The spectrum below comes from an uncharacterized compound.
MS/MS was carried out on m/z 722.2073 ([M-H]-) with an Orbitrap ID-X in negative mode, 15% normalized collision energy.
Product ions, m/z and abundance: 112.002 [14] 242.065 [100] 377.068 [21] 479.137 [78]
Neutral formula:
C34H36F3NO13
Which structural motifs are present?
ester; amide; ketone; phenol; alcohol; methoxy; benzene ring
Structure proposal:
CCCCC(=O)OCC(=O)C1(O)Cc2c(O)c3c(c(O)c2C(OC2CC(NC(=O)C(F)(F)F)C(O)C(C)O2)C1)C(=O)c1c(OC)cccc1C3=O
What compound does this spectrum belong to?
Valrubicin
